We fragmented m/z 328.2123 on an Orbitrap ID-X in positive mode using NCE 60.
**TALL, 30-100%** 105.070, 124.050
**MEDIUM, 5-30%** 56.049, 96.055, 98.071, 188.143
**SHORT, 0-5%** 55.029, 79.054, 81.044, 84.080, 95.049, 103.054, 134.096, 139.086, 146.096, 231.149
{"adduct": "[M+H]+", "neutral_mass": "327.2059", "precursor_ion": "C18H26N5O+", "fragments": "188.143 C13H18N+, 124.050 C5H6N3O+, 105.070 C8H9+, 103.054 C8H7+, 98.071 C4H8N3+, 96.055 C4H6N3+, 79.054 C6H7+, 56.049 C3H6N+", "formula": "C18H25N5O", "rdbe": "9", "groups": "tertiary amine, urea, benzene ring, piperidine, pyrazole", "smiles": "Cn1ccc(NC(=O)NC2CCN(CCc3ccccc3)CC2)n1"}
